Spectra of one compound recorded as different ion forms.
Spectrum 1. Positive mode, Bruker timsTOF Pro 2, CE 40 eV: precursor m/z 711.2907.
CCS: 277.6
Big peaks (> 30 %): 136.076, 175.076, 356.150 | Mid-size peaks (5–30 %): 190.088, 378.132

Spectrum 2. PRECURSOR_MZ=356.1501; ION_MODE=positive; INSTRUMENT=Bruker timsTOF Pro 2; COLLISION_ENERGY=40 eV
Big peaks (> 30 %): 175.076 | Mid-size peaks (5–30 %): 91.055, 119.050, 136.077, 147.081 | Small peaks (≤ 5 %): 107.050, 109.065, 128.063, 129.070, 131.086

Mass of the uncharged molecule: 355.1417 from 711.2907 as [2M+H]+, 355.1428 from 356.1501 as [M+H]+.
formula: C20H21NO5
fragments: from the [M+H]+ precursor, 175.076 C11H11O2+; 147.081 C10H11O+; 136.077 C8H10NO+; 119.050 C8H7O+; 91.055 C7H7+
smiles: O1CCC(c2cccc(C(=O)NC(C(=O)O)c3cccc(OC)c3)c2)C1
